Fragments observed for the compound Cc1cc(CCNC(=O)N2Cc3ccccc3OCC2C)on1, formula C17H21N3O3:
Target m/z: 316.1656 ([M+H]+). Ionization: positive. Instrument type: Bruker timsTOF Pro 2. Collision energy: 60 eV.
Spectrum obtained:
70.065 4 C4H8N+
77.039 98 C6H5+
79.055 26 C6H7+
82.029 11 C4H4NO+
82.066 5 C5H8N+
91.055 29 C7H7+
94.029 7 C5H4NO+
95.049 11 C6H7O+
101.072 13 C4H9N2O+
107.049 100 C7H7O+
110.060 47 C6H8NO+
113.071 14 C5H9N2O+
117.070 7 C9H9+
119.086 18 C9H11+
132.057 4 C7H6N3+
135.081 5 C9H11O+
Collision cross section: 168.6
